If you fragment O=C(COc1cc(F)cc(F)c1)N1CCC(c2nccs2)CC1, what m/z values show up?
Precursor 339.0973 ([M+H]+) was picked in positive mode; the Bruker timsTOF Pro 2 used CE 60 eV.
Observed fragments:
- 30-100%: 112.022, 113.020 [C6H3F2+], 138.038 [C7H8NS+]
- 5-30%: 82.066 [C5H8N+], 86.007, 95.030 [C6H4F+], 96.081 [C6H10N+], 115.036 [C6H5F2+], 123.014, 124.022 [C6H6NS+], 125.030 [C6H7NS+], 126.038
CCS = 168.7
